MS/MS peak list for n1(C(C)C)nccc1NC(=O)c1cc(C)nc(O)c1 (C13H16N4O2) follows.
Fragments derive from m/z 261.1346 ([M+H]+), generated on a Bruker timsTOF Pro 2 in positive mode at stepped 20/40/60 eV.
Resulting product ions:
intense	219.0882 201.0775 108.0449
moderate	202.0754 146.0713 136.0397
faint	261.1355 174.0666 80.0500 110.0354
CCS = 167.9
